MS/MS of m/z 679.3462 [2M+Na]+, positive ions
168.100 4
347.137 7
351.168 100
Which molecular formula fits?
C19H24N2O3
functional_groups:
alcohol; urea; benzene ring; piperidine
Identify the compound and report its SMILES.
c1(CNC(=O)N2CCCC(OCCO)C2)cccc2ccccc12
Which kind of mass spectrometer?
Bruker timsTOF Pro 2
CE:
stepped 20/40/60 eV
CCS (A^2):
245.6
